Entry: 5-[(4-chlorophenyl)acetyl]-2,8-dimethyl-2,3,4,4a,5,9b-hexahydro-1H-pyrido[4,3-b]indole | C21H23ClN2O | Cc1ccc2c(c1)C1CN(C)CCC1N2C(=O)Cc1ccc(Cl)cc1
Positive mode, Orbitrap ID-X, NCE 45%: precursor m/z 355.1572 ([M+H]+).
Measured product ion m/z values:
strong (>30%): 125.0151 172.1120 160.1120 203.1541
medium (5-30%): 70.0650 120.0807 44.0495 144.0807 272.0835 158.0963 58.0651 175.1230 146.0964 254.0728
weak (<5%): 132.0807 244.0884
